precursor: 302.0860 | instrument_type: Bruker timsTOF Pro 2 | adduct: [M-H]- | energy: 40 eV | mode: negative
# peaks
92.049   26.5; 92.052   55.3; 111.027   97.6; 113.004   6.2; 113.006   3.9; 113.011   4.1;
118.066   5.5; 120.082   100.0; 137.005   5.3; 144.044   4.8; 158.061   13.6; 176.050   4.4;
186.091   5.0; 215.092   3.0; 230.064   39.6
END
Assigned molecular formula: C16H17NO3S
Anyone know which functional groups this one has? carboxylic acid, amide, benzene ring, thiophene
Output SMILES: OC(=O)CCc1ccc(NC(=O)CCc2cccs2)cc1
